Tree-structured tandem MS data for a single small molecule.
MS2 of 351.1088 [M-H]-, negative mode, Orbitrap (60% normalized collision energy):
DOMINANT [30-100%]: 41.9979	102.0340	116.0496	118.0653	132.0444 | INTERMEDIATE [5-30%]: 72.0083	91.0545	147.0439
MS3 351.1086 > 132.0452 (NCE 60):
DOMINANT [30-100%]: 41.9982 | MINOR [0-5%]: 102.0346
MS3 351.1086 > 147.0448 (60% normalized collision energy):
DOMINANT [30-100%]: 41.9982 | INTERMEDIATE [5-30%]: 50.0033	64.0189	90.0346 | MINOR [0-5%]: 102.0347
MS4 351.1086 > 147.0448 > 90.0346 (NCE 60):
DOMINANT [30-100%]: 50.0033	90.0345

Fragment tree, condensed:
C18H15N4O4- -(C9H8N4O2)-> C9H7O2-
Formula: C18H16N4O4
Smiles: O=C(Cn1nnc2ccccc2c1=O)NC(Cc1ccccc1)C(=O)O
Name: (2S)-2-[[2-(4-oxo-1,2,3-benzotriazin-3-yl)acetyl]amino]-3-phenylpropanoic acid
